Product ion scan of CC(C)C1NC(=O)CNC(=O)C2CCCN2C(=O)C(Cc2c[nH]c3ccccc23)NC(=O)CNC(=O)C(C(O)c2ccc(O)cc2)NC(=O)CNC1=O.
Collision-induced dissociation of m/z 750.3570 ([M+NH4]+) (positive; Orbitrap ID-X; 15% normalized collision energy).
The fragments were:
# High
715.3190 [C36H43N8O8+]
# Mid
733.3289 [C36H45N8O9+], 311.1716, 497.2503
